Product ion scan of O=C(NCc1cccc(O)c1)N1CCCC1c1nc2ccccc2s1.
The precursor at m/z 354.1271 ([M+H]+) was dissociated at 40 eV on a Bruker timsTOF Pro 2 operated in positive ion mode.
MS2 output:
ABUNDANT, above 30% of base peak:
136.0219 [C7H6NS+], 70.0650 [C4H8N+]
LESS ABUNDANT, 5-30%:
188.0533 [C11H10NS+], 231.0590 [C12H11N2OS+], 175.0452 [C10H9NS+], 107.0494 [C7H7O+]
LOW ABUNDANCE, below 5%:
186.0377 [C11H8NS+], 173.0299 [C10H7NS+], 174.0369 [C10H8NS+]
